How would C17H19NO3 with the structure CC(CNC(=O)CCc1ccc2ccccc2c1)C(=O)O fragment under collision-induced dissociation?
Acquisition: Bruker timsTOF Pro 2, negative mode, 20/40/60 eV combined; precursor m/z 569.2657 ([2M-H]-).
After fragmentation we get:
m/z 284.1295 intensité 100, m/z 198.0922 intensité 12, m/z 155.0855 intensité 4, m/z 102.0556 intensité 11.
